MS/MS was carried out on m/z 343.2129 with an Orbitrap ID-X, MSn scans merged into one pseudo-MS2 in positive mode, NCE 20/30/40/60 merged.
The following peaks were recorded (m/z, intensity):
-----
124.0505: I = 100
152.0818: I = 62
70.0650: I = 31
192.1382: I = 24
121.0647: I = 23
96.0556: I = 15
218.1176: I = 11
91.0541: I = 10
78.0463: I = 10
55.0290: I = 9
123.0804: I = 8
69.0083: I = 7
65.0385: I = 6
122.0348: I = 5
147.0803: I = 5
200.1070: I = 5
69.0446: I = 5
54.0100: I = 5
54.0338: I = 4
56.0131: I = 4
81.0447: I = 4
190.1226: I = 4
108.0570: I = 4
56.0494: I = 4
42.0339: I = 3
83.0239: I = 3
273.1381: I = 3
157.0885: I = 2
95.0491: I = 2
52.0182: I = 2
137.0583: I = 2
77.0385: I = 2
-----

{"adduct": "[M+H]+", "fragments": "192.1382 C12H18NO+, 152.0818 C7H10N3O+, 124.0505 C5H6N3O+, 121.0647 C8H9O+, 70.0650 C4H8N+", "diagnostic_ions": "91.0541 = benzyl/tropylium, 70.0650 = pyrrolinium (proline/pyrrolidine immonium)", "formula": "C19H26N4O2", "groups": "methoxy; urea; benzene ring; pyrrolidine; pyrazole", "smiles": "CCc1cc(NC(=O)N2CCCC2Cc2cccc(OC)c2)n(C)n1"}
